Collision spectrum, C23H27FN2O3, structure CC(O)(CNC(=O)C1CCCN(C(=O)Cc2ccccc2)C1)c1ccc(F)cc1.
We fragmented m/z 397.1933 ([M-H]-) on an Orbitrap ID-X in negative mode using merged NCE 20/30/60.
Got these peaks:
MZ & Height & ion \\
41.998 & 5 & CNO- \\
70.029 & 6 & C3H4NO- \\
72.045 & 6 & C3H6NO- \\
95.030 & 4 & C6H4F- \\
98.024 & 8 & C4H4NO2- \\
114.056 & 13 & C5H8NO2- \\
126.056 & 3 & C6H8NO2- \\
137.040 & 6 & C8H6FO- \\
141.103 & 3 & C7H13N2O- \\
154.087 & 7 & C8H12NO2- \\
165.103 & 5 & C9H13N2O- \\
183.113 & 48 & C9H15N2O2- \\
250.124 & 6 & C14H17FNO2- \\
279.151 & 100 & C15H20FN2O2- \\
301.155 & 3 & C17H21N2O3- \\
397.194 & 22 & C23H26FN2O3- \\
